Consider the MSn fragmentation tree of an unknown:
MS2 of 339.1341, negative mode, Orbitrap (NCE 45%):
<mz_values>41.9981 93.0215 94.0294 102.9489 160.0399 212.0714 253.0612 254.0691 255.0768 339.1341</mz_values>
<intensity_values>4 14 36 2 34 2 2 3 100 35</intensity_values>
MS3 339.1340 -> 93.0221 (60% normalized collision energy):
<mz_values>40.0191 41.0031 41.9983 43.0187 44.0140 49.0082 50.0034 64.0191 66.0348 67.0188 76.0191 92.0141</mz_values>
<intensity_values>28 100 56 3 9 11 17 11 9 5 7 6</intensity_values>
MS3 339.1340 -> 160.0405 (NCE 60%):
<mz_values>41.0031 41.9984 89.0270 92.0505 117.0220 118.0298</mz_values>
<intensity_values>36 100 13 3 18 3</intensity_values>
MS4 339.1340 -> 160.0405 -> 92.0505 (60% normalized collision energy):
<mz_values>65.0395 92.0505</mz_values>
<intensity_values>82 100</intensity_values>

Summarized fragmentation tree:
C19H19N2O4- -(C14H16NO3)-> C5H3NO-
C19H19N2O4- -(C10H13NO2)-> C9H6NO2- -(C3O2)-> C6H6N-
Adduct	[M-H]-
Formula	C19H20N2O4
Name	N-(4-acetylphenyl)-2-(oxan-4-yloxy)pyridine-4-carboxamide
Smiles	CC(=O)c1ccc(NC(=O)c2ccnc(OC3CCOCC3)c2)cc1
